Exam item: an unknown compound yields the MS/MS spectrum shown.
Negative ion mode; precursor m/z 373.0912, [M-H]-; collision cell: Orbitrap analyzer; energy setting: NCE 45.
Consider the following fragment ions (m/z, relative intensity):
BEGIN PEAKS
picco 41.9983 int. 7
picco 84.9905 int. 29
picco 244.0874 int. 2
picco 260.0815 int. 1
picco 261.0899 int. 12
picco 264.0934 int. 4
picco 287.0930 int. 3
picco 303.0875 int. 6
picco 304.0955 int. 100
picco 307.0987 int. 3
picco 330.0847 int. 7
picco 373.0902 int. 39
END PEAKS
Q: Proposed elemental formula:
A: C18H13F3N4O2
Q: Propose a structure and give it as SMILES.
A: NC(=O)c1cccc(-c2cc(Nc3ccc(OC(F)(F)F)cc3)ncn2)c1
Q: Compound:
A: GNF-2
